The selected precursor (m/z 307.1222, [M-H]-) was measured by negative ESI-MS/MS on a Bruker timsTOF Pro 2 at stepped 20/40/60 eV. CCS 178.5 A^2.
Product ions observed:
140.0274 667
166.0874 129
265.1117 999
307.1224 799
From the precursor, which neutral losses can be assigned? C2H2O (ketene) to 265.1117. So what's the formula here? C16H21ClN2O2. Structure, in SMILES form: CC(=O)NC(C(=O)Nc1ccc(C)c(Cl)c1)C1CCCC1.
